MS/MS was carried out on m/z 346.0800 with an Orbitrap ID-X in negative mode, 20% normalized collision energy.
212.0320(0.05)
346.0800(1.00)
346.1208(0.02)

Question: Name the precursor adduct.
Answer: [M-H]-
Question: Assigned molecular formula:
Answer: C17H12F3N3O2
Question: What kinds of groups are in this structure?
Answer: amide, benzene ring, pyridine, trifluoromethyl
Question: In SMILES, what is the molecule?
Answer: Cc1ccnc(NC(=O)c2c[nH]c3c(C(F)(F)F)cccc3c2=O)c1
